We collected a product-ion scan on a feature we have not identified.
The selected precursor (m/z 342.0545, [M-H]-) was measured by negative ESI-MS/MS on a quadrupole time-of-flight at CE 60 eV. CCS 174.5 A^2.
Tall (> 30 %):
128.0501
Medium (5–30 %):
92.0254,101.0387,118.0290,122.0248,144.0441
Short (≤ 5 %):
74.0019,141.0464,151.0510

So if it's [M-H]-, the molecule itself is 342.0545 + 1.0073 = 343.0618 Da.
Elemental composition C16H13N3O4S (-2.6 ppm, RDBE 12), picked from 100 formulas within 10 ppm.
Main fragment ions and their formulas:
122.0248 C6H4NO2-, loss of C10H8N2O2S
118.0290 C7H4NO-, loss of C9H8N2O3S
For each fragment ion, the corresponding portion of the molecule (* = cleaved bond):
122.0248 *c1ccc([N+](=O)[O-])cc1
118.0290 *Cc1ccc([N+](*)=O)cc1
Assigned: N-[(4-nitrophenyl)methyl]isoquinoline-5-sulfonamide / C16H13N3O4S / O=[N+]([O-])c1ccc(CNS(=O)(=O)c2cccc3cnccc23)cc1
